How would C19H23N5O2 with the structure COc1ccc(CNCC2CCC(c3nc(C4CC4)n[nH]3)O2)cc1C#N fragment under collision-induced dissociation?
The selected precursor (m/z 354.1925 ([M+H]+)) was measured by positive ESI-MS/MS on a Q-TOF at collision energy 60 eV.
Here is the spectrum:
91.055;100% C7H7+
146.061;61% C9H8NO+
119.050;15% C8H7O+
77.039;14% C6H5+
118.065;10% C8H8N+
117.058;8% C8H7N+
103.042;6% C7H5N+
65.039;6% C5H5+
105.034;4% C7H5O+
